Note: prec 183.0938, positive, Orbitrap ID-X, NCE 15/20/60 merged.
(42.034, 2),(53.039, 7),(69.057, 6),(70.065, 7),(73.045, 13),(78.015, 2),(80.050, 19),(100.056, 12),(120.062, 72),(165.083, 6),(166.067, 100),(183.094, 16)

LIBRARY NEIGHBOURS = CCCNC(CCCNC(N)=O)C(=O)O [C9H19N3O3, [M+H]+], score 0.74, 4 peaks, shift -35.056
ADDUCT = [M+H]+
FORMULA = C6H12F2N2O2
PRECURSOR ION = C6H13F2N2O2+
FRAGMENTS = 166.067 C6H10F2NO2+; 120.062 C5H8F2N+; 100.056 C5H7FN+; 70.065 C4H8N+; 69.057 C4H7N+
CLASS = Amino acids, peptides, and analogues
GROUPS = carboxylic acid; primary amine
NAME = Eflornithine
SMILES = OC(=O)C(N)(CCCN)C(F)F
